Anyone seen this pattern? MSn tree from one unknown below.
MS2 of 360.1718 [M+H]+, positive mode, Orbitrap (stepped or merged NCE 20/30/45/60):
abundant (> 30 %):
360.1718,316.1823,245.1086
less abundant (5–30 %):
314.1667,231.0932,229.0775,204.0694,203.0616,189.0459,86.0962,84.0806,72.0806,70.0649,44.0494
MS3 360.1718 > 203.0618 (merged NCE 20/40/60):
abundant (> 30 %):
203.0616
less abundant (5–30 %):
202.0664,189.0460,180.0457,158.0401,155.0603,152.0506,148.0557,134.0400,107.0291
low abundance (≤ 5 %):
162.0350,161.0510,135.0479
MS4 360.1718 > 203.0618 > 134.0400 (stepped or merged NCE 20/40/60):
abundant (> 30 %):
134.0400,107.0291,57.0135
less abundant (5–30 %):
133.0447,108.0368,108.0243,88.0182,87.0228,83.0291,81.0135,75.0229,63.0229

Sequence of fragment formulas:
C19H23FN3O3+ -(C8H15NO2)-> C11H8FN2O+
Identify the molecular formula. C19H22FN3O3. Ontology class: Quinoline carboxylic acids. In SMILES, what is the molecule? O=c1c(C(=O)O)cn(C2CC2)c2cc(N3CCN(CC)CC3)c(F)cc12. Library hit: Enrofloxacin.
